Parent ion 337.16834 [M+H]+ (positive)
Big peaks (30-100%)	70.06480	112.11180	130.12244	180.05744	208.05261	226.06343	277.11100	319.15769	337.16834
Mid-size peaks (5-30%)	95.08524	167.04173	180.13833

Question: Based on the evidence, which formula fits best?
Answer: C18H25ClN2O2
Question: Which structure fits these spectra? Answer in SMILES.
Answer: CC(O)CC1CCCN1C(=O)C1CCN(c2ccccc2Cl)C1
Question: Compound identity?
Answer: 1-{1-[1-(2-chlorophenyl)pyrrolidine-3-carbonyl]pyrrolidin-2-yl}propan-2-ol
Question: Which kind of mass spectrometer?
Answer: Orbitrap ID-X
Question: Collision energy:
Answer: NCE 30
